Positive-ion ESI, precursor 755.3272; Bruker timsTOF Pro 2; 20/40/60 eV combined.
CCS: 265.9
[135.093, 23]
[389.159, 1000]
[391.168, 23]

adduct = [2M+Na]+
formula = C20H22N4O3
rdbe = 12
smiles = Cc1ccc2c(c1)C(=O)N(C(C)C(=O)NCc1cccnc1N(C)C)C2=O
